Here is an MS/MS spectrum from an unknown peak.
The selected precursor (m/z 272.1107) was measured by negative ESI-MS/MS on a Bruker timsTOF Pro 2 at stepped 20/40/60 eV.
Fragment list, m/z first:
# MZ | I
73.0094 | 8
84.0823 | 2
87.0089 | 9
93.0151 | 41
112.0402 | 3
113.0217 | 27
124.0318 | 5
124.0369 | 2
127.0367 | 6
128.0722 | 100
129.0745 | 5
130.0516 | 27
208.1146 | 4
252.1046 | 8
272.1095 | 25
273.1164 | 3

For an [M-H]- ion, the uncharged species has mass 272.1107 + 1.0073 = 273.1180 Da.
Only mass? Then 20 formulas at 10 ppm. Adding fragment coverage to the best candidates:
C13H17F2NO3 +1.2 ppm, 94%
C8H15N7O4 -2.1 ppm, 74%
C16H16FNO2 +5.4 ppm, 68%
C13H20FNO2S -7.0 ppm, 66%
The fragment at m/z 93.0151 argues against C8H15N7O4, since only C13H17F2NO3 gives a fit, namely C6H2F-.
Best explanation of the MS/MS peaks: C13H17F2NO3 (+1.2 ppm, RDBE 5).
My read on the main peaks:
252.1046 C13H15FNO3-, loss of hydrogen fluoride (FH)
208.1146 C12H15FNO-, loss of CHFO2
130.0516 C5H8NO3-, loss of C8H8F2
128.0722 C6H10NO2-, loss of C7H6F2O
127.0367 C7H5F2-, loss of C6H11NO3
113.0217 C6H3F2-, loss of C7H13NO3
112.0402 C5H6NO2-, loss of C8H10F2O
93.0151 C6H2F-, loss of C7H14FNO3
87.0089 C3H3O3-, loss of C10H13F2N
Q: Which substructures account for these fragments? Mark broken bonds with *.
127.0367 *Cc1c(F)cccc1F
113.0217 *c1c(F)cccc1F
87.0089 *C(C)(O)C(=O)O
Pretty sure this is 3-{[(2,6-difluorophenyl)methyl](ethyl)amino}-2-hydroxy-2-methylpropanoic acid, C13H17F2NO3, SMILES CCN(Cc1c(F)cccc1F)CC(C)(O)C(=O)O.
